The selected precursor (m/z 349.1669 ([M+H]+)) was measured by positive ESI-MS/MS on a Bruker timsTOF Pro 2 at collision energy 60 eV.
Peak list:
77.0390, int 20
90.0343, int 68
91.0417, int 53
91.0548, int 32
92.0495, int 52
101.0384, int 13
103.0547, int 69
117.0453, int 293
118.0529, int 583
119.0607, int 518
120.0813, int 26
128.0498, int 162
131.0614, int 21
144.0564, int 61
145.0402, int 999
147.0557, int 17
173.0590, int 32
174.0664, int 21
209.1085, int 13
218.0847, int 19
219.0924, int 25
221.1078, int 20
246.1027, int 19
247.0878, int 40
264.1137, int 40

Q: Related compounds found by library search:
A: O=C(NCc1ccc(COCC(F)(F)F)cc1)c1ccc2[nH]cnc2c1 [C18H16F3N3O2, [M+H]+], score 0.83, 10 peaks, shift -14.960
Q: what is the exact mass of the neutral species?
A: 348.1586
Q: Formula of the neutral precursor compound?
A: C20H20N4O2
Q: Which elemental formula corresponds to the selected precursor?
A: C20H21N4O2+
Q: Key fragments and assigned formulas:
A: 145.0402 C8H5N2O+, 128.0498 C9H6N+, 119.0607 C7H7N2+, 118.0529 C7H6N2+, 117.0453 C7H5N2+
Q: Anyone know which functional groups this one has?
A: amide, benzene ring, pyridine
Q: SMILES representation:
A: C(=O)(NC(Cc1ccccc1)C(=O)NC1CC1)c1c[nH]c2ncccc12
